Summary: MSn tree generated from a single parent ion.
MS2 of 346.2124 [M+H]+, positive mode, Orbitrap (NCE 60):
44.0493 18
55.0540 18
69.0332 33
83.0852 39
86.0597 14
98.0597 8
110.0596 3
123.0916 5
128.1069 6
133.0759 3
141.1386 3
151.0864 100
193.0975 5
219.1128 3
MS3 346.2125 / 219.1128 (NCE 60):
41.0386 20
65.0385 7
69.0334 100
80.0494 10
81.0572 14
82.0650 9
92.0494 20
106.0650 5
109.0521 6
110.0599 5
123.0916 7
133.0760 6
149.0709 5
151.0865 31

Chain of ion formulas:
C19H28N3O3+, minus C7H13NO gives C12H15N2O2+
- Determine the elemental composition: C19H27N3O3
- SMILES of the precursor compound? Cc1cnc2c(c1)N(C(=O)CC(C)NC(=O)C1CCCCC1)CCO2
